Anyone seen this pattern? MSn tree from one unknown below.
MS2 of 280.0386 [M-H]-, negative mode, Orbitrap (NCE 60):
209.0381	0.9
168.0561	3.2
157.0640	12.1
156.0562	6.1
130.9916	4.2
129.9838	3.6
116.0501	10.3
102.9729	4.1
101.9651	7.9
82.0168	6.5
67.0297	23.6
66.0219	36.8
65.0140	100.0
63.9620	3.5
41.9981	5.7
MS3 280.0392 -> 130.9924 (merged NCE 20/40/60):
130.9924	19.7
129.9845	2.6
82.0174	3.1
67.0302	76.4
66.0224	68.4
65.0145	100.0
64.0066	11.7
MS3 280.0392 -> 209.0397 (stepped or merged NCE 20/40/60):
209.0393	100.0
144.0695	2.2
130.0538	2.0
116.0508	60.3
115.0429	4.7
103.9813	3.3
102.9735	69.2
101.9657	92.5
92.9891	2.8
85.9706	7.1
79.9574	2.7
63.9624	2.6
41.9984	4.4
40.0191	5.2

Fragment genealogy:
C11H10N3O4S- -(C8H7NO2)-> C3H3N2O2S-
Question: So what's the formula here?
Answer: C11H11N3O4S
Question: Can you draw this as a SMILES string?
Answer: CN(c1ccccc1C(=O)O)S(=O)(=O)c1cn[nH]c1
